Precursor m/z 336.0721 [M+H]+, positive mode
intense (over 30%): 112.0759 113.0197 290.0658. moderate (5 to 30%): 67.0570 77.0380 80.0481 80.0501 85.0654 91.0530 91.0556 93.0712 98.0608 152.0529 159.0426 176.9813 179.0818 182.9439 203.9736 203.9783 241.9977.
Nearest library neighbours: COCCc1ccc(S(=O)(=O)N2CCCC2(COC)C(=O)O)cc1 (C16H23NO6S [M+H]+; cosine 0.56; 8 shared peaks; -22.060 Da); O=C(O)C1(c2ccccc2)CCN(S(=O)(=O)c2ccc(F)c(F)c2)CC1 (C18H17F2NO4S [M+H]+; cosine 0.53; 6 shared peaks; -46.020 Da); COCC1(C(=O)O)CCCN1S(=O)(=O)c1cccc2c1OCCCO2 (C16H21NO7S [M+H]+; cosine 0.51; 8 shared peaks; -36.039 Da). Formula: C13H15F2NO5S. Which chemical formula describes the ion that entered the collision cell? C13H16F2NO5S+. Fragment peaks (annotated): 290.0658 C12H14F2NO3S+, 113.0197 C6H3F2+, 112.0759 C6H10NO+, 98.0608 C5H8NO+, 80.0481 C5H6N+. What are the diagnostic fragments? 77.0380 = phenyl. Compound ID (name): 1-(2,3-difluorobenzenesulfonyl)-2-(methoxymethyl)pyrrolidine-2-carboxylic acid. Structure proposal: COCC1(C(=O)O)CCCN1S(=O)(=O)c1cccc(F)c1F. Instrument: Bruker timsTOF Pro 2. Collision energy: stepped 20/40/60 eV. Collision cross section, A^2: 173.2.
